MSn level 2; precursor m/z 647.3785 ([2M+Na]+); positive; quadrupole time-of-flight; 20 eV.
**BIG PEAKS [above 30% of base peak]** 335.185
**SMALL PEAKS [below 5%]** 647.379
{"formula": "C18H24N4O", "rdbe": "9"}
